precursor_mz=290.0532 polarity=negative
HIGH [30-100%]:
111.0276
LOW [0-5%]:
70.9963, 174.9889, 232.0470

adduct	[M-H]-
formula	C11H17NO4S2
fragments	232.0470 C9H14NO2S2-, 111.0276 C6H7S-
smiles	O=C(O)CN(C(C)C)S(=O)(=O)c1sc(C)cc1C
instrument	Bruker timsTOF Pro 2
collision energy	40 eV
ccs	163.4
